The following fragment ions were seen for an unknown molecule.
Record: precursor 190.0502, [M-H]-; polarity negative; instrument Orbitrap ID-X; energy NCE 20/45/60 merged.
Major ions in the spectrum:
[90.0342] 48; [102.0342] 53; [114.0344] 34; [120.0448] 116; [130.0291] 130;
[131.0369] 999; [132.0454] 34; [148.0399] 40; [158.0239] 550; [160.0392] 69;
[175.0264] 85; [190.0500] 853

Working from [M-H]-: M = 190.0502 + 1.0073 = 191.0575 Da.
Tolerance 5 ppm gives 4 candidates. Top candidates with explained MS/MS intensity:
C5H10ClN5O +0.5 ppm, 3%
C8H11F2NS -2.9 ppm, 6%
C10H9NO3 -4.0 ppm, 98%
The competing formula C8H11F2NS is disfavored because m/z 131.0369, explained by C10H9NO3 as C8H5NO-, is not a subformula ion of it.
C10H9NO3 was retained as the molecular formula: -4.0 ppm, RDBE 7, best fragment agreement.
Key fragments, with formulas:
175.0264 C9H5NO3-, loss of a methyl radical (CH3)
160.0392 C9H6NO2-, loss of formaldehyde (CH2O)
158.0239 C9H4NO2-, loss of methanol (CH4O)
148.0399 C8H6NO2-, loss of C2H2O
132.0454 C8H6NO-, loss of C2H2O2
131.0369 C8H5NO-, loss of C2H3O2
130.0291 C8H4NO-, loss of C2H4O2
114.0344 C8H4N-, loss of C2H4O3
102.0342 C7H4N-, loss of C3H4O3
Matched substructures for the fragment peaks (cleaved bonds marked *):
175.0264 *OC(=O)c1c[nH]c2ccc(O)cc12
160.0392 *C(=O)c1c[nH]c2ccc(O)cc12
158.0239 *C(=O)c1c[nH]c2ccc(O)cc12
132.0454 *c1c[nH]c2ccc(O)cc12
Which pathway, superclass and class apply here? Alkaloids; Tryptophan alkaloids
Natural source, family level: Thorectidae
Matched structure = Methyl 5-hydroxy-1H-indole-3-carboxylate, C10H9NO3, COC(=O)c1c[nH]c2ccc(O)cc12
